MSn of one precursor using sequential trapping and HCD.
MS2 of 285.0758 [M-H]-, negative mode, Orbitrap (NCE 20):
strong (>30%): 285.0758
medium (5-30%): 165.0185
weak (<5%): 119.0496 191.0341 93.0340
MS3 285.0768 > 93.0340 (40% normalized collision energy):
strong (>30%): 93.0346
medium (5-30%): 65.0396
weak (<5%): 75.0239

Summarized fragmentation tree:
C16H13O5- -(C10H8O4)-> C6H5O-
{"formula": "C16H14O5", "smiles": "Cc1c(O)cc2c(c1O)C(=O)CC(c1ccc(O)cc1)O2", "name": "Poriol"}
